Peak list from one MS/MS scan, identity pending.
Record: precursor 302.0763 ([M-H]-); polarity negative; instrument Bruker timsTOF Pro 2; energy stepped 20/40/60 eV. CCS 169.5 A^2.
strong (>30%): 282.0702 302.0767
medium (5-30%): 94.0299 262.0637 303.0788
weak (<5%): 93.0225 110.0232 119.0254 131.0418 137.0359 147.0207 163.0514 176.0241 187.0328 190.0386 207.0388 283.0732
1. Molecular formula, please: C12H12F3N3O3
2. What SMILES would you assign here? c1ncc(C(=O)NC2CCN(CC(F)(F)F)C2=O)cc1O
3. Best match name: 5-hydroxy-N-[2-oxo-1-(2,2,2-trifluoroethyl)pyrrolidin-3-yl]pyridine-3-carboxamide
